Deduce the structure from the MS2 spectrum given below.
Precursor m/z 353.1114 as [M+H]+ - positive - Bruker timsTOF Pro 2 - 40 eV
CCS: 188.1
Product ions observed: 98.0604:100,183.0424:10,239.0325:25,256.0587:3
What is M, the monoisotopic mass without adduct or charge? 352.1035. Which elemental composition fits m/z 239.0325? C12H6F3O2+. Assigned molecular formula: C17H15F3N2O3. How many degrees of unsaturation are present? 10. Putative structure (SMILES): CN1CC(NC(=O)c2ccc(-c3cccc(C(F)(F)F)c3)o2)CC1=O. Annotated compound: N-(1-methyl-5-oxopyrrolidin-3-yl)-5-[3-(trifluoromethyl)phenyl]furan-2-carboxamide.
